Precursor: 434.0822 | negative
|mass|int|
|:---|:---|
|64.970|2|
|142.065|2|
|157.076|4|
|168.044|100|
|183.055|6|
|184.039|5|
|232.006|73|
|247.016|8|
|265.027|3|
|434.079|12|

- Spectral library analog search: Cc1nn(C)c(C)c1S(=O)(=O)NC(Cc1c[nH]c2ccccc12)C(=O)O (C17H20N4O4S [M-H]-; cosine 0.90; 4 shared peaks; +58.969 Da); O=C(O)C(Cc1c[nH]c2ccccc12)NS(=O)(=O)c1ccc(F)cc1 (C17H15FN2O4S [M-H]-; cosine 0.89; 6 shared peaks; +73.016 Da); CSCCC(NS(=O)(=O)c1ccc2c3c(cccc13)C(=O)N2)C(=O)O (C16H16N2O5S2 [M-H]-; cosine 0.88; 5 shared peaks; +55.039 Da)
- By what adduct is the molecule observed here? [M-H]-
- Give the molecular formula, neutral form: C22H17N3O5S
- What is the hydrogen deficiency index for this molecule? 16
- Anyone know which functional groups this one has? carboxylic acid, lactam, sulfonamide, benzene ring, indole
- Suggested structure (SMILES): O=C1Nc2ccc(S(=O)(=O)NC(Cc3c[nH]c4ccccc34)C(=O)O)c3cccc1c23
- Which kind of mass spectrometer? Orbitrap ID-X
- CE: merged NCE 20/30/60
